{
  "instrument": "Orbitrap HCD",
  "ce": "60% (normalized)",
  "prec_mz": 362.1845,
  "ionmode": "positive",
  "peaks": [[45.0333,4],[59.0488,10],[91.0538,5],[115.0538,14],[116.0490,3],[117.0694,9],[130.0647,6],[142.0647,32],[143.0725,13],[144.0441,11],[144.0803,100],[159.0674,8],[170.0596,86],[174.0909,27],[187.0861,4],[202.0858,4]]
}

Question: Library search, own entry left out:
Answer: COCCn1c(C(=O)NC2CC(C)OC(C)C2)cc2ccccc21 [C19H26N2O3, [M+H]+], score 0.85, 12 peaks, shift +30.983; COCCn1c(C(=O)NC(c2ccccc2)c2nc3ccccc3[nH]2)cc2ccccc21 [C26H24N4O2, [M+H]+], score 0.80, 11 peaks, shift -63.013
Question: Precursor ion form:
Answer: [M+H]+
Question: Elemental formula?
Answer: C22H23N3O2
Question: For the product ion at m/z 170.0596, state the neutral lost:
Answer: C11H16N2O
Question: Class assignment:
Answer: Organoheterocyclic compounds > Indoles and derivatives > Indolecarboxylic acids and derivatives
Question: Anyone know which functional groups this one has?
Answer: amide, methoxy, benzene ring, indole
Question: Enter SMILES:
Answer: COCCn1c(C(=O)NCCc2c[nH]c3ccccc23)cc2ccccc21
